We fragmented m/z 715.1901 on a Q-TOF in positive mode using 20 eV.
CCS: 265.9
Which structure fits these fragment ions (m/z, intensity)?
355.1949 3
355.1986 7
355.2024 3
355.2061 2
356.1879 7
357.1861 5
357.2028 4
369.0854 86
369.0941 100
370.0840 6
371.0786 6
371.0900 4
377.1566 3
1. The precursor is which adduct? [2M+Na]+
2. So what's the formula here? C17H18N2O4S
3. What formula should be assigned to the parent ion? C34H36N4NaO8S2+
